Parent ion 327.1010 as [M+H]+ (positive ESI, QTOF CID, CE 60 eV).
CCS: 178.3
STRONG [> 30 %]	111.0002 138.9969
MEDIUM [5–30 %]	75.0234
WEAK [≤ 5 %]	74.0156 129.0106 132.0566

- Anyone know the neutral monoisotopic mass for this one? 326.0934
- Determine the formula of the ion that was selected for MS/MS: C17H16ClN4O+
- Which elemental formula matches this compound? C17H15ClN4O
- Substructures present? amide, aniline nitrogen, nitrile, benzene ring, pyridine, piperazine, aryl chloride
- What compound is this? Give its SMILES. N#Cc1ccc(N2CCN(C(=O)c3cccc(Cl)c3)CC2)cn1
